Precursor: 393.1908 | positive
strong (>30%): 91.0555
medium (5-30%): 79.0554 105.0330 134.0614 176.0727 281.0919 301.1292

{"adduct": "[M+H]+", "neutral_mass": "392.1848", "formula": "C22H24N4O3", "fragments": "301.1292 C15H17N4O3+; 134.0614 C8H8NO+; 91.0555 C7H7+; 79.0554 C6H7+", "smiles": "CC(=O)NCc1ccc(-c2nc(C3CN(Cc4ccccc4)CCO3)no2)cc1", "instrument": "Bruker timsTOF Pro 2", "collision_energy": "40 eV", "ccs": "211.4"}
